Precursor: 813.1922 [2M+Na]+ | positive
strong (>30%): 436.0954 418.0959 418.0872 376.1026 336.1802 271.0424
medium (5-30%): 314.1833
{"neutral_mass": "395.1005", "formula": "C17H13F4N5O2", "instrument": "Bruker timsTOF Pro 2", "collision_energy": "60 eV", "ccs": "262.0"}
